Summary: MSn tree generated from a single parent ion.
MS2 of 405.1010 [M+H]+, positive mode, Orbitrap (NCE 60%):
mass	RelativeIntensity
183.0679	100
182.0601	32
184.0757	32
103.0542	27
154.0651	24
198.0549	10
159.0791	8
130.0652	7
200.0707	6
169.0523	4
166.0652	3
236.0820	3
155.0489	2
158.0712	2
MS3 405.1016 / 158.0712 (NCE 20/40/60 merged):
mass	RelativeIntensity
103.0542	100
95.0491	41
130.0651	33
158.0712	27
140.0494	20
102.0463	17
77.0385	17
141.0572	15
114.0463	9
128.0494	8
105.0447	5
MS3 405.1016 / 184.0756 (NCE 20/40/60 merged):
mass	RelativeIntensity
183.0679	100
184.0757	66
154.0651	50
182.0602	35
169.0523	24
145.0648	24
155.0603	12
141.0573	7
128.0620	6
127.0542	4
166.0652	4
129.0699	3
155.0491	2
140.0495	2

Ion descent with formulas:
C21H17N4O3S+, minus C12H9NO3S gives C9H8N3+
C21H17N4O3S+, minus C9H7N3O2S gives C12H10NO+
Q: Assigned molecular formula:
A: C21H16N4O3S
Q: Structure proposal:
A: CN1C(=O)c2cccc3c(S(=O)(=O)Nc4cc(-c5ccccc5)[nH]n4)ccc1c23
